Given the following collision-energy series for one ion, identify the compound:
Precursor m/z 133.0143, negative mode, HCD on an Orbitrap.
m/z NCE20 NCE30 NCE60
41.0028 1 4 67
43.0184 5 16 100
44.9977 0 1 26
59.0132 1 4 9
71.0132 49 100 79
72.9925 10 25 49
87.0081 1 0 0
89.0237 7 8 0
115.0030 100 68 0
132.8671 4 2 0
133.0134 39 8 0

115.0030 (C4H3O4-) rules the low-energy spectrum, and 43.0184 (C2H3O-) rules the high-energy one.
Q: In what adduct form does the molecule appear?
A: [M-H]-
Q: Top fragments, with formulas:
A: 115.0030 C4H3O4-, 72.9925 C2HO3-, 71.0132 C3H3O2-, 44.9977 CHO2-, 43.0184 C2H3O-, 41.0028 C2HO-
Q: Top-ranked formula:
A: C4H6O5
Q: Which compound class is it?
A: Organic acids and derivatives > Hydroxy acids and derivatives > Beta hydroxy acids and derivatives
Q: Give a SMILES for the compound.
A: O=C(O)CC(O)C(=O)O
Q: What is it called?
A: malic acid
Q: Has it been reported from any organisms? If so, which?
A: Vaccinium macrocarpon, Caenorhabditis elegans and others
